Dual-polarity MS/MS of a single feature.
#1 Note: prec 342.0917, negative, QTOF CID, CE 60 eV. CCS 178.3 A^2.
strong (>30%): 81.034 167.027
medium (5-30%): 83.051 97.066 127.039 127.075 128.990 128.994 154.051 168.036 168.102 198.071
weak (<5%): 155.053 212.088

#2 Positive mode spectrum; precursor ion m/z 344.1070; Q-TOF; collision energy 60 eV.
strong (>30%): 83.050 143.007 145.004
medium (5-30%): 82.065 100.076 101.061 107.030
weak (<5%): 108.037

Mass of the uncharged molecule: 343.0990 from 342.0917 as [M-H]-, 343.0997 from 344.1070 as [M+H]+.
Q: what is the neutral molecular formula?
C16H19ClFNO4
Give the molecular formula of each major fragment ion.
from the [M-H]- precursor, 128.990 C6H3ClF-, 127.039 C6H7O3-, 97.066 C6H9O-, 83.051 C5H7O-, 81.034 C5H5O-
SMILES:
CC1CC(C(=O)NC(C)(C)c2cccc(Cl)c2F)OC1C(=O)O
